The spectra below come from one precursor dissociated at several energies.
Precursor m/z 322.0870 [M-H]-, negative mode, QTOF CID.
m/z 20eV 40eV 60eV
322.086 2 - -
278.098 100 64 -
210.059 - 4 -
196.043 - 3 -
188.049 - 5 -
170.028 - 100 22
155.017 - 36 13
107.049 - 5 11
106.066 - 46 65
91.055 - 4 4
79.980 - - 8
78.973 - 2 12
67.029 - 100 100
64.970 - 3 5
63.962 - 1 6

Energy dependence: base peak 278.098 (C13H16N3O2S-) at low CE -> 67.029 (C3H3N2-) at high CE.
Identify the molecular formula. C14H17N3O4S
Deduced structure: OC(=O)c1c(C)cccc1S(=O)(=O)NCCCn1cccn1
